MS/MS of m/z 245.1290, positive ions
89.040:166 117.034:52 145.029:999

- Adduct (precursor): [M+H]+
- Which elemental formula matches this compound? C14H16N2O2
- Label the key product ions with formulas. 145.029 C9H5O2+, 117.034 C8H5O+, 89.040 C7H5+
- Can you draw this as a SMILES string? CC1CN(C(=O)c2coc3ccccc23)CCN1
- Instrument: Bruker timsTOF Pro 2
- CE: 40 eV
- Collision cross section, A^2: 158.6
